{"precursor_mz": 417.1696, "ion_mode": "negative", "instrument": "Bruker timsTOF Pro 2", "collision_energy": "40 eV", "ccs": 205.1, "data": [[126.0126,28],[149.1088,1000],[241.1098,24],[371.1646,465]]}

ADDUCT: [M+HCOO]-
FORMULA: C20H25ClN4O
PRECURSOR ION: C21H26ClN4O3-
FRAGMENTS: 371.1646 C20H24ClN4O-; 149.1088 C9H13N2-
SMILES: CCCn1ncc(C(=O)NC2CCN(c3cccc(Cl)c3)C2)c1C1CC1
